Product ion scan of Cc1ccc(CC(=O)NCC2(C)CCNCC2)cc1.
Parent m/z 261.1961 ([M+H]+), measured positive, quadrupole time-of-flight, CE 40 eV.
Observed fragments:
# MZ, norm. int., Annotation
105.070, 100, C8H9+
112.113, 96, C7H14N+
79.055, 6, C6H7+
77.039, 4, C6H5+
103.055, 4, C8H7+
84.081, 4, C5H10N+
110.097, 3, C7H12N+
83.086, 3, C6H11+
Ion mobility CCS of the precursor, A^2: 166.0
